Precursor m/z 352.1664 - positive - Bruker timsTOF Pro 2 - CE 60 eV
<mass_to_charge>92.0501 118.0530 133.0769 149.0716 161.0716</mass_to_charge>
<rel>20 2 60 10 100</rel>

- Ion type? [M+H]+
- Elemental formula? C20H21N3O3
- List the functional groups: amide, benzene ring, imidazole
- Predicted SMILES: CC1COc2ccccc2N1C(=O)CCn1c(=O)n(C)c2ccccc21
- Known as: 1-methyl-3-[3-(3-methyl-3,4-dihydro-2H-1,4-benzoxazin-4-yl)-3-oxopropyl]-2,3-dihydro-1H-1,3-benzodiazol-2-one
